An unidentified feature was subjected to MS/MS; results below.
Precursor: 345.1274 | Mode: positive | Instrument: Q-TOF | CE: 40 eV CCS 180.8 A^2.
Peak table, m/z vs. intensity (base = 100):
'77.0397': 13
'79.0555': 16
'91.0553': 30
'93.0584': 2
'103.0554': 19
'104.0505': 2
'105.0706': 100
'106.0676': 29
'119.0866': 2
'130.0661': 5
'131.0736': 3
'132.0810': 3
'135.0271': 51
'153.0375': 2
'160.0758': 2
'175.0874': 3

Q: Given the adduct [M+H]+, what is the neutral mass? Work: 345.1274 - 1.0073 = 344.1201 Da.
Of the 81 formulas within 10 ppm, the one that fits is C18H20N2O3S (+1.9 ppm, RDBE 10).
Given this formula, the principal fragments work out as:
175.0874 C10H11N2O+, loss of C8H10O2S
132.0810 C9H10N+, loss of C9H11NO3S
131.0736 C9H9N+, loss of C9H12NO3S
130.0661 C9H8N+, loss of C9H13NO3S
105.0706 C8H9+, loss of C10H12N2O3S
103.0554 C8H7+, loss of C10H14N2O3S
91.0553 C7H7+, loss of C11H14N2O3S; benzyl/tropylium
79.0555 C6H7+, loss of C12H14N2O3S
77.0397 C6H5+, loss of C12H16N2O3S; phenyl
Fragment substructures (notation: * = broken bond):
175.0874 *NC1CCN(c2ccccc2)C1=O
105.0706 *c1ccccc1CC
103.0554 *c1ccccc1CC
91.0553 *Cc1ccccc1*
Compound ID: 2-ethyl-N-(2-oxo-1-phenylpyrrolidin-3-yl)benzene-1-sulfonamide; molecular formula C18H20N2O3S; SMILES N1(c2ccccc2)CCC(NS(=O)(=O)c2ccccc2CC)C1=O
